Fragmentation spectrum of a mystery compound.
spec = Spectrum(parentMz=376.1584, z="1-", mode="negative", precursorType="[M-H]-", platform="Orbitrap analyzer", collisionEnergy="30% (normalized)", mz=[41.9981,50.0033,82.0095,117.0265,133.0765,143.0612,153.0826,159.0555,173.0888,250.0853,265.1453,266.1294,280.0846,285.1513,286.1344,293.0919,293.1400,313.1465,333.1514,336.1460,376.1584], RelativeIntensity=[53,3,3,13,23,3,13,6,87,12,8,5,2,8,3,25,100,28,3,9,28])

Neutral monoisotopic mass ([M-H]-): 376.1584 + 1.0073 = 377.1657 Da
How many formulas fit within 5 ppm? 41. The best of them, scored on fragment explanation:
C10H25F2N7O4S 0.0 ppm, 86%
C13H21F6N5O +1.7 ppm, 84%
C18H21F2N5O2 -1.7 ppm, 91%
C9H23F3N9O2P -2.0 ppm, 90%
C15H22F3N5O3 -4.8 ppm, 85%
Fragment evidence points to C18H21F2N5O2; deviation -1.7 ppm, 10 rings plus double bonds.
Interpreting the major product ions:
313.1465 C17H18FN4O-, loss of CH2FNO
293.1400 C17H17N4O-, loss of CH3F2NO
293.0919 C15H11N5O2-, loss of C3H9F2
173.0888 C8H11F2N2-, loss of C10H9N3O2
133.0765 C8H9N2-, loss of C10H11F2N3O2
117.0265 C4H3F2N2-, loss of C14H17N3O2
41.9981 CNO-, loss of C17H20F2N4O; cyanate
Annotation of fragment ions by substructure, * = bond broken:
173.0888 *c1cnn(CC(C)C)c1C(F)F
133.0765 *Nc1ccc2c(c1)CCN2*
117.0265 *c1cnn(*)c1C(F)F
Match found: C18H21F2N5O2 / CC(C)Cn1ncc(C(=O)Nc2ccc3c(c2)CCN3C(N)=O)c1C(F)F
